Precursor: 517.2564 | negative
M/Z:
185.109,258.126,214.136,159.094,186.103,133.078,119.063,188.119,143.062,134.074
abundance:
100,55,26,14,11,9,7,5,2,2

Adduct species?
[2M-H]-
Which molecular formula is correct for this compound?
C14H17N3O2
What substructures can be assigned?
carboxylic acid, piperidine, pyrimidine
Resolved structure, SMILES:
O=C(O)C1C2CCN(c3cc(C4CC4)ncn3)CC21
Instrument:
Bruker timsTOF Pro 2
Energy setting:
60 eV
Collision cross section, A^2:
230.8
